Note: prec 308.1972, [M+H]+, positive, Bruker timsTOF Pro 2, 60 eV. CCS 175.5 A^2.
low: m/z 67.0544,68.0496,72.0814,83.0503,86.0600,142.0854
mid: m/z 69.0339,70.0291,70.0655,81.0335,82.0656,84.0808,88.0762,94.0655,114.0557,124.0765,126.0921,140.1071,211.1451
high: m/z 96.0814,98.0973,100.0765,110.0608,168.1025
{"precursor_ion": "C16H26N3O3+", "formula": "C16H25N3O3", "groups": "amide, tertiary amine, piperidine, morpholine", "smiles": "Cc1nc(CN2CCCC(C(=O)N3CCOCC3)C2)oc1C"}
